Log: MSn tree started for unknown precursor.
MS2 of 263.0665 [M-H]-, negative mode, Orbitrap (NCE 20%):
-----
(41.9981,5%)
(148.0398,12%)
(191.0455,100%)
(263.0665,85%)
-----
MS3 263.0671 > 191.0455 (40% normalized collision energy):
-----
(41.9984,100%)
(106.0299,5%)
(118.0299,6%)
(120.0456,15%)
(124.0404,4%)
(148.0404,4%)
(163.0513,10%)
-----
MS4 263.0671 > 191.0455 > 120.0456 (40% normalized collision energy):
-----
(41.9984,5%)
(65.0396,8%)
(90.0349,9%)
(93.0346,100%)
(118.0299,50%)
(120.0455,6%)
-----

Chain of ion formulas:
C12H11N2O5- -(C3H4O2)-> C9H7N2O3- -(C2HNO2)-> C7H6NO-
What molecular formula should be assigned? C12H12N2O5. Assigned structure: O=C(O)CCNC(=O)c1ccc2c(c1)OCC(=O)N2.
